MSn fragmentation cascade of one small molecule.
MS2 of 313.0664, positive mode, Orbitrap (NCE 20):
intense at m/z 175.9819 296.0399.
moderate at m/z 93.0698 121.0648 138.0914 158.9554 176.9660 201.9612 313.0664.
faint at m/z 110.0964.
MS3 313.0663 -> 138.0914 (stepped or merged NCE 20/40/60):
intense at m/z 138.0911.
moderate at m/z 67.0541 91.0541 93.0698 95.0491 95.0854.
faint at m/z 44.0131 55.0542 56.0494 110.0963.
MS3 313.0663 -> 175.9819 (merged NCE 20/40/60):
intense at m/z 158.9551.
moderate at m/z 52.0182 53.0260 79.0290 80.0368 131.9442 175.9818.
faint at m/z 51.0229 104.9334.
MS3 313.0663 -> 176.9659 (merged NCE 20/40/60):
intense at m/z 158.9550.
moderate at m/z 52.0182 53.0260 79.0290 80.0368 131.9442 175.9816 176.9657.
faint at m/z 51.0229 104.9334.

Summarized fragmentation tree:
C12H18BrN4O+ -(C4H6BrN3)-> C8H12NO+
C12H18BrN4O+ -(C8H11NO)-> C4H7BrN3+
1. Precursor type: [M+H]+
2. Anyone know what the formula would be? C12H17BrN4O
3. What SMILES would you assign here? NC1CC2CC(C(=O)NCc3[nH]ncc3Br)CC12
